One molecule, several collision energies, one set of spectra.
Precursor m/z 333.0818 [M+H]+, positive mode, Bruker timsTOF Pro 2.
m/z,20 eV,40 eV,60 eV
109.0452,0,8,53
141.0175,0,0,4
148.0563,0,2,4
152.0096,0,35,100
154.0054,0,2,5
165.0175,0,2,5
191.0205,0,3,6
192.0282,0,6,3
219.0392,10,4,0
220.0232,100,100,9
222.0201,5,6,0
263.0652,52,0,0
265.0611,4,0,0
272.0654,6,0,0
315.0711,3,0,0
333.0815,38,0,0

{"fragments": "263.0652 C13H12FN2OS+; 220.0232 C11H7FNOS+; 219.0392 C11H8FN2S+; 109.0452 C7H6F+", "formula": "C15H13FN4O2S", "smiles": "CC(NC(=O)c1csc(Cc2cccc(F)c2)n1)c1ncon1"}
